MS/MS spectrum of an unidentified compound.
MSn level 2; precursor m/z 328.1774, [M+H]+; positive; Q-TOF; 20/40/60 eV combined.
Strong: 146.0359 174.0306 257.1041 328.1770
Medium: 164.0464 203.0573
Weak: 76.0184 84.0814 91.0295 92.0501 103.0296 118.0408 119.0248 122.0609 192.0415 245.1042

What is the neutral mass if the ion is [M+H]+? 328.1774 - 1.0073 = 327.1701 Da.
Within 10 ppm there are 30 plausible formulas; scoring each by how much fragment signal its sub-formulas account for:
C14H22FN5O3 -1.7 ppm, 98%
C17H21N5O2 +1.8 ppm, 98%
C15H26N3O3P -3.2 ppm, 98%
C12H22ClN9 +4.4 ppm, 98%
Explained-intensity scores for C17H21N5O2 and C12H22ClN9 are indistinguishable; the molecular formula is C17H21N5O2 (+1.8 ppm, RDBE 10).
Main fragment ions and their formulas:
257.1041 C13H13N4O2+, loss of pyrrolidine (C4H9N)
203.0573 C9H7N4O2+, loss of C8H15N
174.0306 C8H4N3O2+, loss of C9H18N2
146.0359 C7H4N3O+, loss of C10H18N2O
118.0408 C6H4N3+, loss of C11H18N2O2
Assign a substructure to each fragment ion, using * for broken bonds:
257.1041 *C1CCCN(C(=O)c2cc3c(=O)[nH]cnc3cn2)C1
174.0306 *C(=O)c1cc2c(=O)[nH]cnc2cn1
146.0359 *c1cc2c(=O)[nH]cnc2cn1
Best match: O=C(c1cc2c(=O)[nH]cnc2cn1)N1CCCC(N2CCCC2)C1 [C17H21N5O2]
